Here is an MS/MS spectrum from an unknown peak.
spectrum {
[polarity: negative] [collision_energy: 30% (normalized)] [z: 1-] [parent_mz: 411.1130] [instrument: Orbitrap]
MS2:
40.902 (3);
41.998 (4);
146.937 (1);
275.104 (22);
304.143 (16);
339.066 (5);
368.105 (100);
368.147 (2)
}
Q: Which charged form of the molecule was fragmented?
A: [M-H]-
Q: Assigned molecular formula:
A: C20H20N4O4S
Q: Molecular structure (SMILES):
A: CCn1c(=O)n(CC)c2cc(NC3=C(C(N)=O)S(=O)(=O)c4ccccc43)ccc21
Q: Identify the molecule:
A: 3-[(1,3-DIETHYL-2-OXO-2,3-DIHYDRO-1H-1,3-BENZIMIDAZOL-5-YL)AMINO]-1,1-DIOXO-1H-1-BENZOTHIOPHENE-2-CARBOXAMIDE
